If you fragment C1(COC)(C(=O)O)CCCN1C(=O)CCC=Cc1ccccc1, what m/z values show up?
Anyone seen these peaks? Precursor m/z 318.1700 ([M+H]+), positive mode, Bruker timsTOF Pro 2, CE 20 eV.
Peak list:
peakList = [
    (114.0919,21),
    (117.0704,4),
    (128.0709,7),
    (160.0976,100),
    (286.1444,23),
    (318.1704,9)
]
CCS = 170.9
